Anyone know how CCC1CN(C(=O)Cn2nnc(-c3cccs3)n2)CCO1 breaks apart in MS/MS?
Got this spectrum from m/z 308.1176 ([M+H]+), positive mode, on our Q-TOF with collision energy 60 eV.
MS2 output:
71.0733; 15% C4H9N+,
72.0808; 35% C4H10N+,
86.0598; 41% C4H8NO+,
98.0604; 15% C5H8NO+,
98.0962; 56% C6H12N+,
99.0684; 84%,
110.0059; 15%,
128.1076; 100% C7H14NO+
CCS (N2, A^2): 176.5
